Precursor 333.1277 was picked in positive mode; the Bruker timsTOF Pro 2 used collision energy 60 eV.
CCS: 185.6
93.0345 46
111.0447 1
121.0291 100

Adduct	[M+H]+
Neutral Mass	332.1195
Formula	C17H20N2O3S
Precursor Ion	C17H21N2O3S+
Rdbe	9
Smiles	Cc1csc(N(C)C(=O)c2ccc(OC3CCOCC3)cc2)n1
